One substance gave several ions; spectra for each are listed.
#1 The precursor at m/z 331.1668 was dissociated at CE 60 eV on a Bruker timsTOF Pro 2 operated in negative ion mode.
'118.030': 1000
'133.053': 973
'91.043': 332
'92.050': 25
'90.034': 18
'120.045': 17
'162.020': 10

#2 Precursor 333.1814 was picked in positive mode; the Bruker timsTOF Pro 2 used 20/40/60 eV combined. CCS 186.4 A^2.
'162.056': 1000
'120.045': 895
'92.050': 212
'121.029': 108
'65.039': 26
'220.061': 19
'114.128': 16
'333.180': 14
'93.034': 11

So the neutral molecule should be 332.1741 from 331.1668 as [M-H]-, 332.1741 from 333.1814 as [M+H]+.
1. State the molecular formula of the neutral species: C18H24N2O4
2. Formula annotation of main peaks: from the [M+H]+ precursor, 162.056 C9H8NO2+, 121.029 C7H5O2+, 120.045 C7H6NO+, 92.050 C6H6N+
3. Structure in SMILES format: CCC1CCCCN1C(=O)COC(=O)c1ccc(NC(C)=O)cc1
